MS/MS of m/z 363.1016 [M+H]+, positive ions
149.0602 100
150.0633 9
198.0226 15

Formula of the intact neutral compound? C17H18N2O5S. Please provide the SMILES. N(Cc1ccc2c(c1)OCCO2)C(=O)c1cc(S(N)(=O)=O)ccc1C. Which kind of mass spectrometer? Bruker timsTOF Pro 2. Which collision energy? 20 eV. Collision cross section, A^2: 191.2.
